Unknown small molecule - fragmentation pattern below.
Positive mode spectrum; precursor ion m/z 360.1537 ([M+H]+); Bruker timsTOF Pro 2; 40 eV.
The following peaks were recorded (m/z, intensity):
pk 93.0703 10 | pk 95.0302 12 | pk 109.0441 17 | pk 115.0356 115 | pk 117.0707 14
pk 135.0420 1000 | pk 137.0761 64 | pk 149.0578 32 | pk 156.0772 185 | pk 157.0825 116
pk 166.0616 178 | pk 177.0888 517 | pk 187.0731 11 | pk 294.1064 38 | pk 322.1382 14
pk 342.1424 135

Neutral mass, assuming [M+H]+: 360.1537 - 1.0073 = 359.1464 Da.
Mass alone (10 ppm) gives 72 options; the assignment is C16H20F3N3O3, error +2.1 ppm, RDBE 7.
Interpretation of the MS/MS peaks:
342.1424 C16H19F3N3O2+, loss of water (H2O)
177.0888 C9H12F3+, loss of C7H9N3O3
166.0616 C7H8N3O2+, loss of C9H13F3O
157.0825 C9H11F2+, loss of C7H10FN3O3
156.0772 C6H10N3O2+, loss of C10H11F3O
149.0578 C7H8F3+, loss of C9H13N3O3
137.0761 C9H10F+, loss of C7H11F2N3O3
135.0420 C6H6F3+, loss of C10H15N3O3
115.0356 C6H5F2+, loss of C10H16FN3O3
Annotation: Cn1cc(NC(=O)C2C3CCC(CC3)C2C(F)(F)F)c(=O)n(C)c1=O, C16H20F3N3O3
